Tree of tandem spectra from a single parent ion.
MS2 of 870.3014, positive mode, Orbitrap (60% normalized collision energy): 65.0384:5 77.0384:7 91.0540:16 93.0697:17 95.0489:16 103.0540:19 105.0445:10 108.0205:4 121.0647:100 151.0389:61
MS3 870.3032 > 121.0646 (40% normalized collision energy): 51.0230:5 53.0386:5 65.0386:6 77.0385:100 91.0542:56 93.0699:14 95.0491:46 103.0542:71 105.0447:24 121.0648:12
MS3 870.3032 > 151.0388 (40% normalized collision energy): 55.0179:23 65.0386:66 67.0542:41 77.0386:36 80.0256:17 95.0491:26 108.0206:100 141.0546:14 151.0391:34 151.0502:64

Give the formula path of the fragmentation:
C39H52NO21+ -(C31H43NO20)-> C8H9O+
C39H52NO21+ -(C31H45NO18)-> C8H7O3+
State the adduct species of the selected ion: [M+NH4]+. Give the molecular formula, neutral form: C39H48O21. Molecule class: Hydrolyzable tannins. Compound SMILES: COC(=O)C1=COC(OC2OC(CO)C(O)C(O)C2O)C(=CCOC(=O)c2ccc(OC3OC(CO)C(O)C(O)C3O)c(OC)c2)C1CC(=O)OCCc1ccc(O)cc1.
